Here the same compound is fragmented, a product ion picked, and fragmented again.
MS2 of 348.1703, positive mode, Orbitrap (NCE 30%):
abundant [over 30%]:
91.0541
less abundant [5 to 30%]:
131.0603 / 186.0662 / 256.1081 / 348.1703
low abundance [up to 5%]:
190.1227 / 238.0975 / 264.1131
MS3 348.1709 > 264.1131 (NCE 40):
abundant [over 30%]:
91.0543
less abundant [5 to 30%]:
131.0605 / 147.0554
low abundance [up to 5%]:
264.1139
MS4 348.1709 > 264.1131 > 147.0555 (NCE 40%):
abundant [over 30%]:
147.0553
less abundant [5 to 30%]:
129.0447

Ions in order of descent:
C21H22N3O2+ -(C5H8O)-> C16H14N3O+
1. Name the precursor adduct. [M+H]+
2. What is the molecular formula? C21H21N3O2
3. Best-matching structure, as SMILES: O=C(c1nccc2cccnc12)N(Cc1ccccc1)CC1CCCO1
